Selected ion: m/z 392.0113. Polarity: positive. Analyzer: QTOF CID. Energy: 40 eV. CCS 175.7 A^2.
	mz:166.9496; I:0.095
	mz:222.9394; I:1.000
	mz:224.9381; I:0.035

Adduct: [M+H]+
Neutral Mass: 391.0031
Formula: C15H13BrF3NO3
Fragments: 222.9394 C9H4BrO2+, 166.9496 C7H4Br+
Smiles: O=C(c1cc2cc(Br)ccc2o1)N1CCCC1C(O)C(F)(F)F
